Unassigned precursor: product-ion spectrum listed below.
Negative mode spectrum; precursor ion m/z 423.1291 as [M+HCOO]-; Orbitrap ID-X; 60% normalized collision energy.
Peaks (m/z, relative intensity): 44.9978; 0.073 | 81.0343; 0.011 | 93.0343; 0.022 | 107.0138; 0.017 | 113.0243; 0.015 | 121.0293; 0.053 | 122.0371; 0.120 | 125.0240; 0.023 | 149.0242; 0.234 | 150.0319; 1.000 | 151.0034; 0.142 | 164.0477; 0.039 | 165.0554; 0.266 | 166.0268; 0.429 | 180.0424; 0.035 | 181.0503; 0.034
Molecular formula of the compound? C19H22O8
Inferred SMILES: COC(=O)c1ccc(OC(CO)C(O)c2ccc(O)c(OC)c2)c(OC)c1
